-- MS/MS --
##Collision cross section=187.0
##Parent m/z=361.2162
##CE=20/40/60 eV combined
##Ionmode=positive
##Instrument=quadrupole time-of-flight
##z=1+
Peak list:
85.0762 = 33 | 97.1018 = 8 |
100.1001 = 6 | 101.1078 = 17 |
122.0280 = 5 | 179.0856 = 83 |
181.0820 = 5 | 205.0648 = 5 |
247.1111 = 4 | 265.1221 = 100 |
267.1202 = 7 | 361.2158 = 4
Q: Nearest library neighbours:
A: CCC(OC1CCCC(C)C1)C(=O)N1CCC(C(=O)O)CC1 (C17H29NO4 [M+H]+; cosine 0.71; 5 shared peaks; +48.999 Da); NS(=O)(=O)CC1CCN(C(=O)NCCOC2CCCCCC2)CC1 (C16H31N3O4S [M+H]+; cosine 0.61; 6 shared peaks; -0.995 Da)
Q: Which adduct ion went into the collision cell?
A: [M+H]+
Q: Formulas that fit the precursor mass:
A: C17H29F5O2 (+0.4 ppm), C17H32N2O4S (+1.8 ppm), C20H28F4O (+3.6 ppm), C14H28N6O5 (-8.9 ppm); 38 CHNOPSFCl formulas within 10 ppm
Q: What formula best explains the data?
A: C17H32N2O4S
Q: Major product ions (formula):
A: 267.1202 C13H19N2O2S+, 265.1221 C10H21N2O4S+, 101.1078 C5H13N2+, 100.1001 C5H12N2+, 97.1018 C7H13+
Q: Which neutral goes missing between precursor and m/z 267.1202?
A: C4H14O2
Q: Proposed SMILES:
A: CS(=O)(=O)N1CCN(C(=O)C(CC)OC2CCCC(C)C2)CC1C
